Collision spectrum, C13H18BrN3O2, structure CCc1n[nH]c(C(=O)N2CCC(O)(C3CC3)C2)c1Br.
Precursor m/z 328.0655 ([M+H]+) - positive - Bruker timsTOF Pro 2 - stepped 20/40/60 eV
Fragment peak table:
  peak_mz  Relative
===================
   65.039        34
   68.051        45
   80.050        34
   81.070        22
  108.082        60
  110.097       642
  157.947        25
  185.943        41
  200.966       999
  310.054       470
  328.065        42
